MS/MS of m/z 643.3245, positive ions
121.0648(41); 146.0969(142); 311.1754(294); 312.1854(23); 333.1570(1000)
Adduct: [2M+Na]+
Formula: C19H22N2O2
Groups: amide, methoxy, tertiary amine, benzene ring
Smiles: COc1ccccc1CNC(=O)CN1CCc2ccccc2C1
Name: N-[(2-methoxyphenyl)methyl]-2-(1,2,3,4-tetrahydroisoquinolin-2-yl)acetamide
Instrument: Bruker timsTOF Pro 2
Collision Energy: stepped 20/40/60 eV
Ccs: 251.8
